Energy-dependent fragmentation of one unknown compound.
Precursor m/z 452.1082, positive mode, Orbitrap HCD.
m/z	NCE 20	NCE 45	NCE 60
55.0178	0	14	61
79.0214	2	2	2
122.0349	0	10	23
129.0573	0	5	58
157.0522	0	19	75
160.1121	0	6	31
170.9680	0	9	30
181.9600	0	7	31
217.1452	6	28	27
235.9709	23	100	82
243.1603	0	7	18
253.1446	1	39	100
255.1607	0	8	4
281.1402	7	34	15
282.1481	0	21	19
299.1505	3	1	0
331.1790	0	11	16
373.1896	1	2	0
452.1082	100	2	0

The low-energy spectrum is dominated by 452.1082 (C22H23BrN5O+), the high-energy spectrum by 253.1446 (C15H17N4+).
- which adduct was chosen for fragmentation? [M+H]+
- Fragmentation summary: 282.1481 C16H18N4O+; 281.1402 C16H17N4O+; 253.1446 C15H17N4+; 181.9600 C7H5BrN+; 170.9680 C6H6BrN+
- Neutral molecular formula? C22H22BrN5O
- Proposed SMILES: CC(C)(C)c1ccc(-c2nc3nc(CNc4ccc(Br)cc4)cc(=O)n3[nH]2)cc1
- What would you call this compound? 5-{[(4-BROMOPHENYL)AMINO]METHYL}-2-(4-TERT-BUTYLPHENYL)-4H,7H-[1,2,4]TRIAZOLO[1,5-A]PYRIMIDIN-7-ONE
